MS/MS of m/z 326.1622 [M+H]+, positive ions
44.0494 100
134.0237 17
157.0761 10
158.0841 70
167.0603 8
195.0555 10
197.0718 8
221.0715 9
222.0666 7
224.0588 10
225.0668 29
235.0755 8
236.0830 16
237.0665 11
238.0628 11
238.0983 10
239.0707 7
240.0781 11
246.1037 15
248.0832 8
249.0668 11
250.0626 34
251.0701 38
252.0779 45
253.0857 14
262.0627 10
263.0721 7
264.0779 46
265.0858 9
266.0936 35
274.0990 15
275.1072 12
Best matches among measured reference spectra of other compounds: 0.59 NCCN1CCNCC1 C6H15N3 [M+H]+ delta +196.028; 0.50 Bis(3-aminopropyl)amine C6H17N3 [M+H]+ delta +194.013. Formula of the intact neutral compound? C17H19N5O2. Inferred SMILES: NCCNc1ccc(NCCN)c2c1C(=O)c1ccncc1C2=O. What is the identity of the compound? Pixantrone. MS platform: Orbitrap ID-X. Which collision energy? NCE 60.
